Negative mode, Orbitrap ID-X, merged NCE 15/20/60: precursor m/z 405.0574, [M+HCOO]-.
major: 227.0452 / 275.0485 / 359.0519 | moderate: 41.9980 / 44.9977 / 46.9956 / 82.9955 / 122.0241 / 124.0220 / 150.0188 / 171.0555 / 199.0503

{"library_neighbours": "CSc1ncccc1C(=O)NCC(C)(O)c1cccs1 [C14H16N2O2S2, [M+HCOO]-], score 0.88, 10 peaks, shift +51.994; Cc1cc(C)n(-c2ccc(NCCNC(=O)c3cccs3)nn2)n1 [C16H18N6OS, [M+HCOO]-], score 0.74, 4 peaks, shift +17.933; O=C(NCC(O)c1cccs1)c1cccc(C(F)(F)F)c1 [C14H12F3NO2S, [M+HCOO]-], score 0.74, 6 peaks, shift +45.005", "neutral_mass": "360.0602", "formula": "C17H16N2O3S2", "fragments": "359.0519 C17H15N2O3S2-, 275.0485 C13H11N2O3S-, 227.0452 C12H7N2O3-", "diagnostic_ions": "41.9980 = cyanate", "smiles": "CSc1ncccc1C(=O)NCC(O)(c1ccoc1)c1cccs1"}
